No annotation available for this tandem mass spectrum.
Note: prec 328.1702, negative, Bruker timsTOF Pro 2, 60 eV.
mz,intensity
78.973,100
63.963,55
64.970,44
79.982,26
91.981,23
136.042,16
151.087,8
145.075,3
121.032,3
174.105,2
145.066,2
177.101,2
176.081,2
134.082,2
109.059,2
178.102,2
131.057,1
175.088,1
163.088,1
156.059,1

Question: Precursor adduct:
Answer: [M-H]-
Question: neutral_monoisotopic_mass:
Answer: 329.1773
Question: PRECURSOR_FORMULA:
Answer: C15H26N3O3S-
Question: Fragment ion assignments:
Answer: 151.087 C8H11N2O-, 91.981 CH2NO2S-, 79.982 H2NO2S-, 78.973 HNO2S-, 64.970 HO2S-, 63.963 O2S-
Question: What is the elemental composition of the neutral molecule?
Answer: C15H27N3O3S
Question: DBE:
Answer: 4
Question: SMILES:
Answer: n1(C)nc(C)c(C2OCCC2CNS(=O)(=O)CC(C)C)c1C
